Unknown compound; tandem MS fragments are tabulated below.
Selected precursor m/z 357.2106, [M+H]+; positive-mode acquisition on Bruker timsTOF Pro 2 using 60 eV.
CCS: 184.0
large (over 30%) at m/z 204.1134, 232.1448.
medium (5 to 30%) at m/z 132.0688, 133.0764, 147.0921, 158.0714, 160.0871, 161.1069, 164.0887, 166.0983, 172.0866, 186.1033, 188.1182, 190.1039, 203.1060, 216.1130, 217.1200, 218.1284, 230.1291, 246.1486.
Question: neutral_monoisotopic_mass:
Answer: 356.2024
Question: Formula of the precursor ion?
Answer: C17H27F2N4O2+
Question: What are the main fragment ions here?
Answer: 232.1448 C13H18N3O+, 230.1291 C13H16N3O+, 218.1284 C12H16N3O+, 216.1130 C12H14N3O+, 204.1134 C11H14N3O+, 190.1039 C9H14F2NO+, 188.1182 C11H14N3+, 172.0866 C10H10N3+
Question: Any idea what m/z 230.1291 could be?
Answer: C13H16N3O+
Question: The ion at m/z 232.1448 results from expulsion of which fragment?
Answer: C4H9F2NO
Question: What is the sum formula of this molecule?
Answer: C17H26F2N4O2
Question: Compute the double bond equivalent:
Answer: 6
Question: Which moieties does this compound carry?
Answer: tertiary amine, aniline nitrogen, piperidine, morpholine, pyrimidine
Question: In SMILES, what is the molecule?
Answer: FC(F)COCCN1CCC(c2nccc(N3CCOCC3)n2)CC1
